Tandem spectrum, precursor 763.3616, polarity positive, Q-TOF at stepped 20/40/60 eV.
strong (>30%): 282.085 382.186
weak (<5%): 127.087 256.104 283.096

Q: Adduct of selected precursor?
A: [2M+H]+
Q: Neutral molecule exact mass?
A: 381.1776
Q: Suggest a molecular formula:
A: C18H22F3N5O
Q: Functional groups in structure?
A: amide; primary amine; pyridine; pyrrolidine; pyrazole; trifluoromethyl
Q: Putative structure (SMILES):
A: CC(C)c1c(C(=O)N2CCC(CN)C2)cnn1-c1ccc(C(F)(F)F)cn1
